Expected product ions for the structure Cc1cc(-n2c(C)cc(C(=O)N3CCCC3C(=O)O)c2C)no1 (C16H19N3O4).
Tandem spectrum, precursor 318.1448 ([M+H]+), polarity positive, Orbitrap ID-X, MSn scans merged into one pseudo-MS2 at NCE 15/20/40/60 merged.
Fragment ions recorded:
203.081:100 133.076:5 132.068:5 131.060:4 122.060:7 121.052:9 120.044:7 106.065:7
93.057:8 82.029:8 65.039:7 54.034:9
